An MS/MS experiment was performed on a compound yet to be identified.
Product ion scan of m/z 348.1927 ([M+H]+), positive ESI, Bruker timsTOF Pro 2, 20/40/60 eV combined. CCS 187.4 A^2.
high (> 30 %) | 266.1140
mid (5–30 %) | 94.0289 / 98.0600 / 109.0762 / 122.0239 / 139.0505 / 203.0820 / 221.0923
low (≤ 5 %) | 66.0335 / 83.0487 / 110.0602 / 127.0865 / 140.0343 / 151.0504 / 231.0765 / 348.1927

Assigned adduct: [M+H]+. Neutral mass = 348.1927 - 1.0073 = 347.1854 Da.
Exam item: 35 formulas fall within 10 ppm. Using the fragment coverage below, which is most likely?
C11H25N9O2S +0.7 ppm, 82%
C18H31ClFNS +1.3 ppm, 45%
C9H27FN7O4P +2.3 ppm, 58%
C18H25N3O4 +2.6 ppm, 97%
C16H27F2N3OS +3.3 ppm, 73%
The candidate C18H25N3O4 wins on explained fragment intensity; error +2.6 ppm, RDBE 8.
Major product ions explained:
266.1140 C12H16N3O4+, loss of C6H10
221.0923 C11H13N2O3+, loss of C7H13NO
139.0505 C6H7N2O2+, loss of C12H19NO2
122.0239 C6H4NO2+, loss of C12H22N2O2
109.0762 C6H9N2+, loss of C12H17NO4
98.0600 C5H8NO+, loss of C13H18N2O3
94.0289 C5H4NO+, loss of C13H22N2O3
Fragment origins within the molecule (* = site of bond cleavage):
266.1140 *Oc1cc(C(=O)N2CCC(O)(C(N)=O)CC2)ccn1
221.0923 *Oc1cc(C(=O)N2CCC(*)(O)CC2)ccn1
122.0239 *Oc1cc(C(*)=O)ccn1
98.0600 *N1CCC(*)(O)CC1
Final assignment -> 1-[2-(cyclohexyloxy)pyridine-4-carbonyl]-4-hydroxypiperidine-4-carboxamide, C18H25N3O4, C1CCC(Oc2cc(C(=O)N3CCC(O)(C(N)=O)CC3)ccn2)CC1
